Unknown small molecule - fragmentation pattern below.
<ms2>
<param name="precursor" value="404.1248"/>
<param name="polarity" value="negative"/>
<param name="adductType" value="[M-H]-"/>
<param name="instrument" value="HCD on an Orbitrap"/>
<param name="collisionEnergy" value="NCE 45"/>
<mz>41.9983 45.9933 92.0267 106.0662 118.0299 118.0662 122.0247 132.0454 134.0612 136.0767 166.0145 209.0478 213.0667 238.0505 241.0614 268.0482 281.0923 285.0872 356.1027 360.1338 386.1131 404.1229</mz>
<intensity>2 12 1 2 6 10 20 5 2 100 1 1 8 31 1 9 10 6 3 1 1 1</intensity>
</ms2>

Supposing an [M-H]- ion, M works out to 404.1248 + 1.0073 = 405.1321 Da.
Neutral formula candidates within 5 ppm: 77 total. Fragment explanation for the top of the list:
C12H17F2N9O5 0.0 ppm, 100%
C22H19N3O5 -1.0 ppm, 100%
C17H20ClN7O3 +1.1 ppm, 100%
Parsimony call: C22H19N3O5 (-1.0 ppm, RDBE 15) beats C12H17F2N9O5, which covers the fragments equally but needs more heteroatom kinds.
Fragments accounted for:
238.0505 C14H8NO3-, loss of C8H10N2O2
136.0767 C8H10NO-, loss of C14H8N2O4
122.0247 C6H4NO2-, loss of C16H14N2O3
118.0662 C8H8N-, loss of C14H10N2O5
45.9933 NO2-, loss of C22H18N2O3
These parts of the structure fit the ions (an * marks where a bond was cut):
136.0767 *Nc1ccc(CCO)cc1
122.0247 *c1ccc([N+](=O)[O-])cc1
118.0662 *CCc1ccc(N*)cc1
Structure: O=C(Nc1ccccc1C(=O)Nc1ccc(CCO)cc1)c1ccc([N+](=O)[O-])cc1 (C22H19N3O5).
